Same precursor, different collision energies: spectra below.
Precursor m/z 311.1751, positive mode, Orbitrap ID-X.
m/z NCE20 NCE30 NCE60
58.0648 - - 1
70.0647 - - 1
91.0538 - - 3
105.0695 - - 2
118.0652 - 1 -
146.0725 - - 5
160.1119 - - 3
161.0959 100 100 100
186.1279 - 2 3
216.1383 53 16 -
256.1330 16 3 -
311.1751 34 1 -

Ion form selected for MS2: [M+H]+
What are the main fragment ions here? 216.1383 C14H18NO+, 161.0959 C11H13O+
Which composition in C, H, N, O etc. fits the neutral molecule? C19H22N2O2
Compound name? 4-{[1-(4-tert-butylbenzoyl)azetidin-3-yl]oxy}pyridine
Assigned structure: CC(C)(C)c1ccc(C(=O)N2CC(Oc3ccncc3)C2)cc1
